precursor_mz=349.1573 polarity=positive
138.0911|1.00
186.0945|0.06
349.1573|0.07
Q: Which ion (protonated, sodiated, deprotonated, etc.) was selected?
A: [M+H]+
Q: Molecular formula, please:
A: C18H24N2O3S
Q: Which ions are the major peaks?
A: 186.0945 C9H16NOS+, 138.0911 C8H12NO+
Q: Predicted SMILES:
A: c1csc(C(CCO)CCNC(=O)Nc2ccccc2OCC)c1
Q: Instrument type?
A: Orbitrap ID-X
Q: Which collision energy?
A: 15% (normalized)
